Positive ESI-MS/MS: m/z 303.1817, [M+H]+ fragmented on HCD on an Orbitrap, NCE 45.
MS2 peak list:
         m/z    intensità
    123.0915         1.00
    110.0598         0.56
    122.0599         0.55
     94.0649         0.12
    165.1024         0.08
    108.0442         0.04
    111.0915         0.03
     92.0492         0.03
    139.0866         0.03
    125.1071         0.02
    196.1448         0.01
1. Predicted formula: C16H22N4O2
2. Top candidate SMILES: COc1ncccc1CNC(=O)CCc1c(C)nn(C)c1C
3. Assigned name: N-[(2-METHOXYPYRIDIN-3-YL)METHYL]-3-(1,3,5-TRIMETHYL-1H-PYRAZOL-4-YL)PROPANAMIDE
